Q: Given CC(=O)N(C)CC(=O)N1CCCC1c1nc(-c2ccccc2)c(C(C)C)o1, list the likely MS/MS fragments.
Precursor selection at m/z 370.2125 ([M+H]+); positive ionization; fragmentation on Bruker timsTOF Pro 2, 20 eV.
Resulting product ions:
370.2125:47[C21H28N3O3+] 328.2029:5[C19H26N3O2+] 257.1656:100[C16H21N2O+] 240.1395:5[C16H18NO+] 188.1080:14[C12H14NO+] 114.0558:69[C5H8NO2+] 86.0608:8[C4H8NO+] 70.0659:2[C4H8N+]
CCS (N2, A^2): 186.4
